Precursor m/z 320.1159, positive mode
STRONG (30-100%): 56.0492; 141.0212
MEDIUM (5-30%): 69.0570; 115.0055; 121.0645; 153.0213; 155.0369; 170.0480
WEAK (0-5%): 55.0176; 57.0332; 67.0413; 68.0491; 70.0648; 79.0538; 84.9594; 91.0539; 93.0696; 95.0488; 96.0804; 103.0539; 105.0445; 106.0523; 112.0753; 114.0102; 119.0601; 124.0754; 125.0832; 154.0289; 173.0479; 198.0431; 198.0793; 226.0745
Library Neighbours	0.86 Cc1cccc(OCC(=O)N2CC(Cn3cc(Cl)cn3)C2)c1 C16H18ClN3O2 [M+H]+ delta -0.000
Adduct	[M+H]+
Candidate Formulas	C16H18ClN3O2 (-0.4 ppm), C7H20ClFN7O2P (-0.8 ppm), C13H22Cl2F3N (+1.5 ppm), C12H16F3N5S (+2.4 ppm), C14H22FNO2S2 (+3.2 ppm); 23 CHNOPSFCl formulas within 5 ppm
Formula	C16H18ClN3O2
Groups	amide; benzene ring; pyrazole; aryl chloride
Smiles	CC(Oc1ccccc1)C(=O)N1CC(Cn2cc(Cl)cn2)C1
Instrument	Orbitrap ID-X
Collision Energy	60% (normalized)
